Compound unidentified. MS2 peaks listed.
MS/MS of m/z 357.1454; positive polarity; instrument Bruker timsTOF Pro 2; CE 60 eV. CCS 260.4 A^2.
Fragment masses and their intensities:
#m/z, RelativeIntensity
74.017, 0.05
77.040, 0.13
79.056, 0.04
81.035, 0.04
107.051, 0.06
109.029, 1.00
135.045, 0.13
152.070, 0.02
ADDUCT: [M+H]+
FRAGMENTS: 135.045 C8H7O2+; 109.029 C6H5O2+; 107.051 C7H7O+; 81.035 C5H5O+; 79.056 C6H7+; 77.040 C6H5+; 74.017 C6H2+
FORMULA: C19H20N2O5
GROUPS: amide; benzene ring; piperazine; furan
SMILES: Cc1ccc(C(=O)N2CCN(C(=O)C3COc4ccccc4O3)CC2)o1
NAME: 1-(2,3-dihydro-1,4-benzodioxine-2-carbonyl)-4-(5-methylfuran-2-carbonyl)piperazine
